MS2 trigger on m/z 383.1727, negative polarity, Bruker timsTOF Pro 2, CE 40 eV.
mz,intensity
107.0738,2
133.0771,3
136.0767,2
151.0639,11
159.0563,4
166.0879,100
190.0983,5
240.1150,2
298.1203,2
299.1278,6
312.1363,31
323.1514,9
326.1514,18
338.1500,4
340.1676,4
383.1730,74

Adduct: [M-H]-
Formula: C20H24N4O4
Smiles: CCc1[nH]c(C(=O)Nc2cccc(N3CCCNC3=O)c2)c(C)c1C(=O)OC
